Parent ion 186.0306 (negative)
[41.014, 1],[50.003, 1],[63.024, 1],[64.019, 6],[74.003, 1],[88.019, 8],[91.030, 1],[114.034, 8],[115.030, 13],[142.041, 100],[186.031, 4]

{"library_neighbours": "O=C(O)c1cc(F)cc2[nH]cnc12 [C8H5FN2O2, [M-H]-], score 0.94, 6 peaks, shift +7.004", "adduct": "[M-H]-", "neutral_mass": "187.0382", "formula": "C9H5N3O2", "precursor_ion": "C9H4N3O2-", "neutral_losses": "CO2 (carbon dioxide) to 142.041", "smiles": "N#Cc1ccn2ncc(C(=O)O)c2c1", "instrument": "Orbitrap ID-X", "collision_energy": "NCE 15/20/60 merged"}
